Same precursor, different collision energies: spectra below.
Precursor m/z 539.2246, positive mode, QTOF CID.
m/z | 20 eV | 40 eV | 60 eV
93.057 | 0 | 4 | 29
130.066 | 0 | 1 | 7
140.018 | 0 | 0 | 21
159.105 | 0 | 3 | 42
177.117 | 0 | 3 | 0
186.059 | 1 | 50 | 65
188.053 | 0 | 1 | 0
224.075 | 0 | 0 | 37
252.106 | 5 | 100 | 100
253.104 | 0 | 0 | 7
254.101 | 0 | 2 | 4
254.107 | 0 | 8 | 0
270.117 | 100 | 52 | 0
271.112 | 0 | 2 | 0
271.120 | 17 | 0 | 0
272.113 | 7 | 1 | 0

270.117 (C13H20NO3S+) is most intense at low collision energy but is overtaken by 252.106 (C13H18NO2S+) at high collision energy.
Adduct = [2M+H]+
Formula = C13H19NO3S
Smiles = CCS(=O)(=O)c1ccc(NC2CCCC2O)cc1
